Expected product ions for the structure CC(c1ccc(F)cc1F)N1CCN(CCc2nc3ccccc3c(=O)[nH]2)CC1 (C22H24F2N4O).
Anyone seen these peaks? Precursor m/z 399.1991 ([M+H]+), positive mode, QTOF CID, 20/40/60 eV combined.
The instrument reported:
99.092:8[C5H11N2+] 101.039:4 121.046:7 141.052:35[C8H7F2+] 173.072:2[C10H9N2O+] 227.136:3[C12H17F2N2+] 239.137:100[C13H17F2N2+]
